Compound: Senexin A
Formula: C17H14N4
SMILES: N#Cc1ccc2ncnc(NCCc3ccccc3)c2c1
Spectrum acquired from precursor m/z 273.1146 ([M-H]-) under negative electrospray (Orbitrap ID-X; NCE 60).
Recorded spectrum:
faint | 115.0549; 181.0517; 182.0596
moderate | 169.0519
intense | 142.0408
